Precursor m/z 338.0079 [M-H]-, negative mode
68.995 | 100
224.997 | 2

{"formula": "C13H7F6NOS", "smiles": "O=C(Nc1ccc(-c2ccccc2C(F)(F)F)s1)C(F)(F)F", "instrument": "Orbitrap ID-X", "collision_energy": "NCE 60%"}
